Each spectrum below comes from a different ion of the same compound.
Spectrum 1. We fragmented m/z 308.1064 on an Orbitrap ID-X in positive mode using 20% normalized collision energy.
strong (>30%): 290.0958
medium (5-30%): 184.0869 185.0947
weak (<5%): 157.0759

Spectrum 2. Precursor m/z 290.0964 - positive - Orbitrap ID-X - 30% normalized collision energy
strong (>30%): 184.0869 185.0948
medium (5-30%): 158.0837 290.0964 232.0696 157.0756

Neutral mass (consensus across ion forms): 307.0991 from 308.1064 as [M+H]+, 307.0997 from 290.0964 as [M+H-H2O]+
{"formula": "C14H17N3O3S", "fragments": "from the [M+H]+ precursor, 290.0958 C14H16N3O2S+, 184.0869 C11H10N3+", "name": "N-{2-hydroxy-2-[4-(1H-pyrazol-1-yl)phenyl]ethyl}cyclopropanesulfonamide", "smiles": "O=S(=O)(NCC(O)c1ccc(-n2cccn2)cc1)C1CC1"}
